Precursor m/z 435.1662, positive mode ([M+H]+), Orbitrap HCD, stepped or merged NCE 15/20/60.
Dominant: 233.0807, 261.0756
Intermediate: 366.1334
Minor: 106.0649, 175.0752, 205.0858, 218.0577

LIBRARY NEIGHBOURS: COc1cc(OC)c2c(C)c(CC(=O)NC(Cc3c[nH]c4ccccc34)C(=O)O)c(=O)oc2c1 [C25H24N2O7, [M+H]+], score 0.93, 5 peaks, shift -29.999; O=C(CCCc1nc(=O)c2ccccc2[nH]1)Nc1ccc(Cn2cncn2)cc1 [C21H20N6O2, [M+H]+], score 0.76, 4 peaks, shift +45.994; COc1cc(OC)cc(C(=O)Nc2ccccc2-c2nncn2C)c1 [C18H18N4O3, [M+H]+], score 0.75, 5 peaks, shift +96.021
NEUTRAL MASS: 434.1590
FORMULA: C23H22N4O5
FRAGMENTS: 366.1334 C21H20NO5+; 261.0756 C14H13O5+; 233.0807 C13H13O4+
SMILES: COc1cc(OC)c2c(C)c(CC(=O)Nc3ccc(Cn4cncn4)cc3)c(=O)oc2c1
NAME: 2-(5,7-dimethoxy-4-methyl-2-oxo-2H-chromen-3-yl)-N-[4-(1H-1,2,4-triazol-1-ylmethyl)phenyl]acetamide
